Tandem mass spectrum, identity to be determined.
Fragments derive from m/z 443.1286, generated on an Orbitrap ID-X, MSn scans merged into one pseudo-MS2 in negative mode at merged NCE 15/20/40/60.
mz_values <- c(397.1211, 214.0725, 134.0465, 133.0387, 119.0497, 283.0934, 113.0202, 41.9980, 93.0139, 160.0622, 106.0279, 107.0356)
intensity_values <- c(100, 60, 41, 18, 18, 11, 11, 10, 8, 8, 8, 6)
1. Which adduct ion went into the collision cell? [M+HCOO]-
2. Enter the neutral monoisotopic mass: 398.1303
3. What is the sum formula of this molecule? C19H16F2N6O2
4. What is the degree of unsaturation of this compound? 14
5. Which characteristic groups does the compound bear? amide; benzene ring; furan; pyrazole; pyrimidine; aryl fluoride
6. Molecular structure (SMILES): O=C(NCCn1ncc2c(NCc3ccco3)ncnc21)c1ccc(F)cc1F
